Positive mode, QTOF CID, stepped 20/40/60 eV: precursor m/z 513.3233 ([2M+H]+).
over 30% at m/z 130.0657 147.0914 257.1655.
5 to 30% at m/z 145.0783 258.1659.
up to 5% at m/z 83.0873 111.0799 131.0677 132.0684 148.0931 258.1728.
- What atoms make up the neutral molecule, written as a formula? C16H20N2O
- Interpreted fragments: 257.1655 C16H21N2O+, 147.0914 C9H11N2+, 130.0657 C9H8N+
- Canonical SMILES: C=CC(C)(C)CC(=O)Nc1c(C)[nH]c2ccccc12
- Assigned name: 3,3-dimethyl-N-(2-methyl-1H-indol-3-yl)pent-4-enamide
